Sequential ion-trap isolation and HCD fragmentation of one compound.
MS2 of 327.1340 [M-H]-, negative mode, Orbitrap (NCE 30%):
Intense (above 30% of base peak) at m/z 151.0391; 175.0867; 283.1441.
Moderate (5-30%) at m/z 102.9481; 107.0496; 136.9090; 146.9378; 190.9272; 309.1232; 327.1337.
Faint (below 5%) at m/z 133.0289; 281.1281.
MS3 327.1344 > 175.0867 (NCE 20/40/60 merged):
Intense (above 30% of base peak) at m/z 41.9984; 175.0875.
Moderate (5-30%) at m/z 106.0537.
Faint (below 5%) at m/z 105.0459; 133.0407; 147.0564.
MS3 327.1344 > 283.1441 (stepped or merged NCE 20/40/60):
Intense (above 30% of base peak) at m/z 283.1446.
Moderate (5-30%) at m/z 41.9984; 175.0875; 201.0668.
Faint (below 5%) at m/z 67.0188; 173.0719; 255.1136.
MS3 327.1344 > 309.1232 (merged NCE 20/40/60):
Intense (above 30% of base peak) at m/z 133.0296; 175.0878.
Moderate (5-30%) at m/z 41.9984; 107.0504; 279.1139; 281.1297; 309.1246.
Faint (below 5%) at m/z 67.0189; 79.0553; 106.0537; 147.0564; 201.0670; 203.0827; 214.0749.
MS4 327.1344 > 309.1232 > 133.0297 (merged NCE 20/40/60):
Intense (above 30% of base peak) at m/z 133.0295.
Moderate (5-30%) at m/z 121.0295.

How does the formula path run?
C18H19N2O4- -(C8H8O3)-> C10H11N2O-
C18H19N2O4- -(CO2)-> C17H19N2O2-
C18H19N2O4- -(H2O)-> C18H17N2O3- -(C10H12N2O)-> C8H5O2-
Which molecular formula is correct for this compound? C18H20N2O4. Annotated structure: O=C(O)C1CC=CCC1C(=O)Nc1ccc(N2CCCC2=O)cc1. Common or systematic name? 6-{[4-(2-oxo-1-pyrrolidinyl)anilino]carbonyl}-3-cyclohexene-1-carboxylic acid.
